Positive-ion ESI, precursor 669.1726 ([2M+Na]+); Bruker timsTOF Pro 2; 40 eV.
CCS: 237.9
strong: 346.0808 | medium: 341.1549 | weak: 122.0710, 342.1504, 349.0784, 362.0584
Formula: C12H16F3N3O2S
Smiles: CC(NC(=O)C1COCCN1CC(F)(F)F)c1nccs1
